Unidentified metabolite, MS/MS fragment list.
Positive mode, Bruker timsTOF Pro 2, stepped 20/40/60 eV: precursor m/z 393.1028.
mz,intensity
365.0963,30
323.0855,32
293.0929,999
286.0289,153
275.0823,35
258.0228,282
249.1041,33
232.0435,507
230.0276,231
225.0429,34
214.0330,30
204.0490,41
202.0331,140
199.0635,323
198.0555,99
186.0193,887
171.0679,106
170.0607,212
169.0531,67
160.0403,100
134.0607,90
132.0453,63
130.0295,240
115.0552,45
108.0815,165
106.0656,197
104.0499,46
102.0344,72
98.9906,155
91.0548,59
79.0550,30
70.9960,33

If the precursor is [M+H]+, then M = 393.1028 - 1.0073 = 392.0955 Da.
187 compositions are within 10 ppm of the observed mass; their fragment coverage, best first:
C13H16N10OS2 +1.3 ppm, 100%
C10H17FN10O2S2 -1.6 ppm, 100%
C20H16N4O3S +3.1 ppm, 100%
The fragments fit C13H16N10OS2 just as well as C20H16N4O3S, but the true formula is C20H16N4O3S (+3.1 ppm, RDBE 15).
The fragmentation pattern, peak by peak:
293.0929 C17H13N2O3+, loss of C3H4N2S
186.0193 C10H4NO3+, loss of C10H13N3S
130.0295 C8H4NO+, loss of C12H13N3O2S
108.0815 C7H10N+, loss of C13H7N3O3S
106.0656 C7H8N+, loss of C13H9N3O3S
For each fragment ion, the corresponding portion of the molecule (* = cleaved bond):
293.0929 *C(=O)Nc1c(C(=O)Nc2ccc(C)cc2)oc2ccccc12
186.0193 *C(=O)Nc1c(C(*)=O)oc2ccccc12
130.0295 *Nc1c(*)oc2ccccc12
108.0815 *Nc1ccc(C)cc1
Match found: C20H16N4O3S / Cc1ccc(NC(=O)c2oc3ccccc3c2NC(=O)c2snnc2C)cc1
